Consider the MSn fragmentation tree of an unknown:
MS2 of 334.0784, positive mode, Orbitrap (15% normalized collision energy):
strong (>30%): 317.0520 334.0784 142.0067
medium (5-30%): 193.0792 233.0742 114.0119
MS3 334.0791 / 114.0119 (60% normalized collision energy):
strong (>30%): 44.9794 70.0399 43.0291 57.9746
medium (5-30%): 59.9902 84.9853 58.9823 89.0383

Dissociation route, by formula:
C14H16N5OS2+, minus C11H12N2OS gives C3H4N3S+
Precursor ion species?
[M+H]+
What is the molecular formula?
C14H15N5OS2
Resolved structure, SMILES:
CC1CCc2c(sc(NC(=O)CSc3ncn[nH]3)c2C#N)C1
